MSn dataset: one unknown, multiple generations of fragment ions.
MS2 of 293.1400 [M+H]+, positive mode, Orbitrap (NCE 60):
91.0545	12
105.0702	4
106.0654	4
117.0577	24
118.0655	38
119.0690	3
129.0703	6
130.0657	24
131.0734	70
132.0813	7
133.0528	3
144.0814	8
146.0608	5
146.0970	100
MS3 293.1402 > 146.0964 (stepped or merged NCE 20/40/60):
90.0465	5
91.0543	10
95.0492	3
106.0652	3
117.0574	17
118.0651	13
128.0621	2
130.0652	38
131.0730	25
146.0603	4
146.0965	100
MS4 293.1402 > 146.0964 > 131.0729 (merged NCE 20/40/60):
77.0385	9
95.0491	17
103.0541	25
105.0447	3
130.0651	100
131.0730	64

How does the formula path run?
C17H17N4O+ -(C7H5N3O)-> C10H12N+ -(CH3)-> C9H9N+
FORMULA	C17H16N4O
SMILES	CC1Cc2ccccc2N1C(=O)Cn1nnc2ccccc21
